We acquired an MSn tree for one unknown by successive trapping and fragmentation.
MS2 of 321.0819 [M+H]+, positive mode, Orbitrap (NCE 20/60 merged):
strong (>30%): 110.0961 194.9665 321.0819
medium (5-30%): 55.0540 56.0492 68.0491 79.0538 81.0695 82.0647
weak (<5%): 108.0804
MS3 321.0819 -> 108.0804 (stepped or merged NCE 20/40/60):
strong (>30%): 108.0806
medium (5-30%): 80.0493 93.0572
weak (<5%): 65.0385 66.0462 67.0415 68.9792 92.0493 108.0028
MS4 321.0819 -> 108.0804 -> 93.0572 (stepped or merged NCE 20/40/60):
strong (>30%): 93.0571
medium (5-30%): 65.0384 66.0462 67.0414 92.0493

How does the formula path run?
C16H18ClN2OS+ -(C9H8ClNOS)-> C7H10N+ -(CH3)-> C6H7N+
formula	C16H17ClN2OS
smiles	O=C(NC1CN2CCC1CC2)c1cc2cccc(Cl)c2s1
name	Encenicline
